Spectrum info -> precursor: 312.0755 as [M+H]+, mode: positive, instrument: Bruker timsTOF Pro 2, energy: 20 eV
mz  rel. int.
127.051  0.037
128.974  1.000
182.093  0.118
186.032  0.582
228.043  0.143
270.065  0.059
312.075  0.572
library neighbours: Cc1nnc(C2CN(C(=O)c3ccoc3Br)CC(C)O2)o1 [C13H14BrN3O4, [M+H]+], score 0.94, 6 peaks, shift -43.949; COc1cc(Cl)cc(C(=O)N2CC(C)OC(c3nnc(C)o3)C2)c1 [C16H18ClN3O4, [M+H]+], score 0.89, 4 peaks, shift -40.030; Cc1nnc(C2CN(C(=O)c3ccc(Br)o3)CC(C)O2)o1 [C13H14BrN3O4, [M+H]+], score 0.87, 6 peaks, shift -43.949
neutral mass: 311.0673
candidate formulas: C9H7F2N9O2 (-2.7 ppm), C13H14ClN3O4 (+3.0 ppm), C8H12ClF2N7O2 (-8.6 ppm); 61 CHNOPSFCl formulas within 10 ppm
formula: C13H14ClN3O4
fragments: 270.065 C11H13ClN3O3+; 228.043 C10H11ClNO3+; 186.032 C8H9ClNO2+; 182.093 C8H12N3O2+; 128.974 C5H2ClO2+
smiles: Cc1nnc(C2CN(C(=O)c3ccoc3Cl)CC(C)O2)o1
